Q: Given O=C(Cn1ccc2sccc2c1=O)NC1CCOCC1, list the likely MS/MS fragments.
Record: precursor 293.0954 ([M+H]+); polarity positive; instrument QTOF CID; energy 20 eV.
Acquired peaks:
116.071 6 C5H10NO2+
164.016 10 C8H6NOS+
192.011 100 C9H6NO2S+
CCS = 163.1
